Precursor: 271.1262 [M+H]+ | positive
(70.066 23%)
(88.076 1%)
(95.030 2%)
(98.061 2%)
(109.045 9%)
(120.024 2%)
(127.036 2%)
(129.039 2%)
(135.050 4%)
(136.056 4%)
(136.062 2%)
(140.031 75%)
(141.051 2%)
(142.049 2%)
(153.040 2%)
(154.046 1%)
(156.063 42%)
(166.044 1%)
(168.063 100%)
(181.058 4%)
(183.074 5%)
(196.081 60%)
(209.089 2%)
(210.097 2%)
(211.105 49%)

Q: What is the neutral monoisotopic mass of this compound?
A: 270.1180
Q: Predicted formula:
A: C13H16F2N2O2
Q: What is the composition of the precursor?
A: C13H17F2N2O2+
Q: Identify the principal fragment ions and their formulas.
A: 196.081 C10H10F2N2+; 168.063 C9H8F2N+; 140.031 C7H4F2N+
Q: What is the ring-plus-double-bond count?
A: 6
Q: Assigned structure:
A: O=C(O)CCN1CCN(c2cc(F)ccc2F)CC1
Q: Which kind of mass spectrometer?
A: Bruker timsTOF Pro 2
Q: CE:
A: 40 eV
Q: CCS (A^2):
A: 160.1
